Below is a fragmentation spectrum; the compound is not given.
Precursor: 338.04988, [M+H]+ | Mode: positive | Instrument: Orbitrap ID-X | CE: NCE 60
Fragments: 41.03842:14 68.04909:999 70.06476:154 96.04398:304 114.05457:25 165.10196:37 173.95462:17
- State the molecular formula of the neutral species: C14H16BrN3O2
- Substance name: 3-bromo-4-({1-[(2-methyl-1,3-oxazol-4-yl)methyl]pyrrolidin-3-yl}oxy)pyridine
- SMILES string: c1cc(OC2CCN(Cc3coc(C)n3)C2)c(Br)cn1
